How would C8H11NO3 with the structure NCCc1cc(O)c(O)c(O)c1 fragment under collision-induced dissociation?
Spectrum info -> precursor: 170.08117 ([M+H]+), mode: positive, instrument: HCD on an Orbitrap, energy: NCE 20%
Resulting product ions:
m/z,int,assignment
153.05450,1.000,C8H9O3+
107.04888,0.064,C7H7O+
135.04391,0.057,C8H7O2+
109.01471,0.026,
